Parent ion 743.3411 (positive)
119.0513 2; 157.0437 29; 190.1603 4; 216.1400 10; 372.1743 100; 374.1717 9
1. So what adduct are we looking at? [2M+H]+
2. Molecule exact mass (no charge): 371.1667
3. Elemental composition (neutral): C20H25N3O2S
4. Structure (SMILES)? Cc1cccc(C2CCCCCN2C(=O)Nc2nc3c(s2)COCC3)c1
5. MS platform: Bruker timsTOF Pro 2
6. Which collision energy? 20/40/60 eV combined
7. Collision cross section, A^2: 264.2
